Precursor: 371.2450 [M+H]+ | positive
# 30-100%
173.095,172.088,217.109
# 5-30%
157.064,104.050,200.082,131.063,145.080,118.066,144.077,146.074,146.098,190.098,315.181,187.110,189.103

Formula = C21H30N4O2
Fragments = 217.109 C11H13N4O+, 200.082 C11H10N3O+, 172.088 C10H10N3+
Smiles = Cc1nn(C(C)(C)C)c2nc(C3CC3)cc(C(=O)NC(C)C3CCCO3)c12
Instrument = Bruker timsTOF Pro 2
Collision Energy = 60 eV
Ccs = 200.3
